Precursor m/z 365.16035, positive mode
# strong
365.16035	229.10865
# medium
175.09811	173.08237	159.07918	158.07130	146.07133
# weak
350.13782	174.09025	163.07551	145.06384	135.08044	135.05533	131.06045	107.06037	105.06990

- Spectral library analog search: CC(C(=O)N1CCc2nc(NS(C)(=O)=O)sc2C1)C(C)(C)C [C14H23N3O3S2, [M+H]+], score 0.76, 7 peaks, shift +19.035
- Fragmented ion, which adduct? [M+H]+
- What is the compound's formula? C20H20N4O3
- Assigned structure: c1c(OC)ccc2c1CC(C(=O)NCc1ccnc(-n3ccnc3)c1)CO2
- Instrument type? Orbitrap ID-X
- Which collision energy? NCE 20/45/60 merged
